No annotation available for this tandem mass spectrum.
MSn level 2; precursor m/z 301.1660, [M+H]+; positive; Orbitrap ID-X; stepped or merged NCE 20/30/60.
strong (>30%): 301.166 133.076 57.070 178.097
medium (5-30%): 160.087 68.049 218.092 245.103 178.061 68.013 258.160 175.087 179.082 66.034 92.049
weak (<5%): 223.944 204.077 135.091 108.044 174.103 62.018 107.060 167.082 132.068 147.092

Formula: C16H20N4O2
Smiles: Cc1cc(C(=O)Nc2cc(C(C)(C)C)no2)nc(C2CC2)n1
